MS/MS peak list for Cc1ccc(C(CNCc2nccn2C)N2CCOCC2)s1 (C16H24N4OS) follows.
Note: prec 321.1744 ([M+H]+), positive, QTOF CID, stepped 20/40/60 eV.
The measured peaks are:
95.061[100] (C5H7N2+)
234.107[89] (C12H16N3S+)
139.046[5] (C7H9NS+)
83.061[2] (C4H7N2+)
217.080[2] (C12H13N2S+)
Collision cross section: 172.8
